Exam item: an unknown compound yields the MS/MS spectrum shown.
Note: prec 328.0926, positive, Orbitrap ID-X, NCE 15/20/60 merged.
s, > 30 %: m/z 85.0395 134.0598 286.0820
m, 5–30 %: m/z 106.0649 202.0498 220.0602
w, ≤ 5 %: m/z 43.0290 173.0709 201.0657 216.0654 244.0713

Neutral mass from [M+H]+: 328.0926 - 1.0073 = 327.0853 Da.
Note: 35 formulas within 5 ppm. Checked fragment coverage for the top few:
C14H15F2N3O2S +0.1 ppm, 100%
C16H13N3O5 -0.6 ppm, 100%
C8H15ClFN7O4 -1.5 ppm, 86%
C11H14ClN7O3 +2.0 ppm, 100%
C10H14N7O4P +2.6 ppm, 100%
Tied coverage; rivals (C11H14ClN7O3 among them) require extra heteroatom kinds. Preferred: C16H13N3O5, -0.6 ppm, RDBE 12.
Proposed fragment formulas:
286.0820 C14H12N3O4+, loss of ketene (C2H2O)
202.0498 C11H8NO3+, loss of C5H6N2O2
85.0395 C3H5N2O+, loss of C13H9NO4
Best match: CC(=O)Oc1c(C(=O)c2nnc(C)o2)c(=O)n(C)c2ccccc12 [C16H13N3O5]
